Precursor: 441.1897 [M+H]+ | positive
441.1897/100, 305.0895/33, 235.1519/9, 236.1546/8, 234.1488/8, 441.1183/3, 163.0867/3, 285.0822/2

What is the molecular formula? C24H23F3N4O
Please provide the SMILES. CC(C)c1ccc(NC(=O)c2c(-c3cc(F)ccc3F)ccnc2N2CCC(F)C2)cn1
Compound: Nav1.1 activator 1
MS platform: Orbitrap ID-X
Energy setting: NCE 20%
